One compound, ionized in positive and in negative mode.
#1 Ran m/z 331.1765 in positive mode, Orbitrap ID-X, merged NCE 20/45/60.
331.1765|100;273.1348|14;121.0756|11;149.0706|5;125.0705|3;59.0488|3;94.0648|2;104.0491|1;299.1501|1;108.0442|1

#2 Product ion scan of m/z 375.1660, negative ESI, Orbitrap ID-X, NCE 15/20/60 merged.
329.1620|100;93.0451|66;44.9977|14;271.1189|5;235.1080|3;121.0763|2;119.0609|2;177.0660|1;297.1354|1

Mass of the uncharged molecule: 330.1692 from 331.1765 as [M+H]+, 330.1678 from 375.1660 as [M+HCOO]-.
Question: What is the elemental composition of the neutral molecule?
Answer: C17H22N4O3
Question: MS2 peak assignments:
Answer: from the [M+HCOO]- precursor, 329.1620 C17H21N4O3-, 271.1189 C14H15N4O2-, 93.0451 C5H5N2-
Question: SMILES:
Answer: COCCOc1cc(CNC(=O)C2CCc3nc[nH]c3C2)ccn1
